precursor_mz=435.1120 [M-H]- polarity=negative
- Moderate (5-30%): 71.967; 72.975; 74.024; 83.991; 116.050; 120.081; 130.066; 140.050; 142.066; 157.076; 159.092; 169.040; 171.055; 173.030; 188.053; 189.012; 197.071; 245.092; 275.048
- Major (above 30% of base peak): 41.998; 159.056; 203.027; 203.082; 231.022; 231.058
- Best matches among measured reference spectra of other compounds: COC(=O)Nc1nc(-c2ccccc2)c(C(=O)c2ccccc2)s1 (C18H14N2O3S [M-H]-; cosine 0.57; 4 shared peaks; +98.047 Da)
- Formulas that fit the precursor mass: C23H21N2O5P (+1.1 ppm), C13H28N2O10S2 (+1.7 ppm), C14H27ClF2N4O3S2 (+2.7 ppm), C22H20N4O4S (-2.9 ppm), C16H25ClF4N2O3S (-4.1 ppm); 129 CHNOPSFCl formulas within 5 ppm
- Formula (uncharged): C22H20N4O4S
- Which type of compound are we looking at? Carboxylic acids and derivatives
- Name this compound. rac-(2S)-3-(1H-indol-3-yl)-2-[3-[(4-oxo-3H-quinazolin-2-yl)sulfanyl]propanoylamino]propanoic acid
- Output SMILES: O=C(CCSc1nc(=O)c2ccccc2[nH]1)NC(Cc1c[nH]c2ccccc12)C(=O)O
- Instrument: Orbitrap ID-X, MSn scans merged into one pseudo-MS2
- CE: stepped or merged NCE 20/30/40/60
